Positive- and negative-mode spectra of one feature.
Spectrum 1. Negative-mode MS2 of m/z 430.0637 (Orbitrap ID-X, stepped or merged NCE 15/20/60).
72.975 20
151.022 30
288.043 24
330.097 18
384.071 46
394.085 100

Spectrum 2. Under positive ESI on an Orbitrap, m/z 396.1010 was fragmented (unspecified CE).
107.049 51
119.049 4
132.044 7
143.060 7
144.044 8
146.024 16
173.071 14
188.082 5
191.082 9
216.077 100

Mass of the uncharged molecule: 395.0943 from 430.0637 as [M+Cl]-; 395.0937 from 396.1010 as [M+H]+.
formula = C20H17N3O4S
fragments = from the [M+H]+ precursor, 191.082 C10H11N2O2+; 173.071 C10H9N2O+; 144.044 C9H6NO+; 132.044 C8H6NO+; 107.049 C7H7O+
smiles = c1cccc2nc(COc3ccc(CC4SC(=O)NC4=O)cc3)n(C)c(=O)c12
name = Balaglitazone
